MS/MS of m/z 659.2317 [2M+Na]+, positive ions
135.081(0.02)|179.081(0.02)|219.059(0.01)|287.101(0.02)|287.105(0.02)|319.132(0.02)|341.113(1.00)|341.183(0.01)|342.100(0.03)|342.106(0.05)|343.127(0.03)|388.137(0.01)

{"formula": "C16H18N2O5", "smiles": "COC(=O)c1cc(CN(C)C(=O)c2ccc(O)nc2C)oc1C", "instrument": "Bruker timsTOF Pro 2", "collision_energy": "stepped 20/40/60 eV"}
